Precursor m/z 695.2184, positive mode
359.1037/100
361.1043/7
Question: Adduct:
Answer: [2M+Na]+
Question: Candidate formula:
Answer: C16H20N2O4S
Question: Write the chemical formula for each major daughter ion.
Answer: 359.1037 C16H20N2NaO4S+
Question: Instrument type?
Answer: Bruker timsTOF Pro 2
Question: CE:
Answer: 20 eV
Question: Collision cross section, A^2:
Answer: 254.6
